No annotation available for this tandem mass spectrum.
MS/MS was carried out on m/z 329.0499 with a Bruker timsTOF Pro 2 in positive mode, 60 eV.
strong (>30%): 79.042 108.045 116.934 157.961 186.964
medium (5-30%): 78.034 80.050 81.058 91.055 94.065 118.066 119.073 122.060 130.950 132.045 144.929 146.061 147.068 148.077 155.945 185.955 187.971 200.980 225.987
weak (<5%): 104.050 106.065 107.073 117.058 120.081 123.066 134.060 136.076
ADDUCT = [M+H]+
FORMULA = C13H17BrN2O3
SMILES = CC(O)CN(C(=O)c1cc(=O)n(C)cc1Br)C1CC1
